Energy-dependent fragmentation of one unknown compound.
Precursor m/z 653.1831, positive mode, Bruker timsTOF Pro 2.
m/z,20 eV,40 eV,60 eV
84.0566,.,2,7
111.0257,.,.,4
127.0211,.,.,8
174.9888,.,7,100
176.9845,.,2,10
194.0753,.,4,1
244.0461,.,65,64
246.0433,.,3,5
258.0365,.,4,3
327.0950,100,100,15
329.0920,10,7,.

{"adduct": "[2M+H]+", "fragments": "244.0461 C10H14NO2S2+, 174.9888 C6H7O2S2+", "formula": "C13H18N4O2S2", "smiles": "Cc1cc(C)c(S(=O)(=O)N2CCCC2c2nncn2C)s1"}
